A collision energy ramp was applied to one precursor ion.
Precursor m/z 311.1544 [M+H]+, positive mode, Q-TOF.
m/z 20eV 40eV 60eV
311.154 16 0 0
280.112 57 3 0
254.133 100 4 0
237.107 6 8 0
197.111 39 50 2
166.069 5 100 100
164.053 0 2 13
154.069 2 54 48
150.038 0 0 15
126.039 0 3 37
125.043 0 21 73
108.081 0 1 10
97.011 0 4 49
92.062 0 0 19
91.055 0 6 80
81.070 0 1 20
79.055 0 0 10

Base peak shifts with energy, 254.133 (C12H20N3OS+) first, then 166.069 (C9H12NS+) at the top of the ramp.
Label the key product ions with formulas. 280.112 C13H18N3O2S+; 254.133 C12H20N3OS+; 197.111 C10H17N2S+; 166.069 C9H12NS+; 164.053 C9H10NS+; 154.069 C8H12NS+; 150.038 C8H8NS+; 126.039 C6H8NS+. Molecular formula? C14H22N4O2S. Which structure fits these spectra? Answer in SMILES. CNC(=O)NCC(=O)N(C)CC1CCCc2sc(C)nc21.
